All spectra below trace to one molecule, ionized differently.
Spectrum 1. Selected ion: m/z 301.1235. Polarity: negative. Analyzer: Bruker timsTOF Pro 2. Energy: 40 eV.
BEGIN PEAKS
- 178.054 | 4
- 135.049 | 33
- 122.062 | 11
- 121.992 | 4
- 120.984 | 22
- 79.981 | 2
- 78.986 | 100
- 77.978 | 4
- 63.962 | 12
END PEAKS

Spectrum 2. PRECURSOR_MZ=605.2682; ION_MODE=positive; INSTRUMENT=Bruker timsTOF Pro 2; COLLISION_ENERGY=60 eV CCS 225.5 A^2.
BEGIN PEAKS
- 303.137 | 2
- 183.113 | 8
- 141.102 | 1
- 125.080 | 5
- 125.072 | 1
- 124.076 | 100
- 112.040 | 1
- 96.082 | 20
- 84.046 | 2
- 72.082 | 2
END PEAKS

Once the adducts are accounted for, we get 302.1308 from 301.1235 as [M-H]-, 302.1305 from 605.2682 as [2M+H]+.
formula: C13H22N2O4S
fragments: from the [2M+H]+ precursor, 183.113 C9H15N2O2+; 124.076 C7H10NO+; 96.082 C6H10N+
smiles: CC(C)(C)S(=O)(=O)CC(=O)NC1CC(=O)N(C2CC2)C1
